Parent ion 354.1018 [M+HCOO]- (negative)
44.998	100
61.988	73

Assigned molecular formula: C15H19NO4S. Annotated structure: CS(=O)(=O)C1CCN(C(=O)Cc2ccc3c(c2)CCO3)C1. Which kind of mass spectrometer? Orbitrap ID-X. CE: NCE 15.
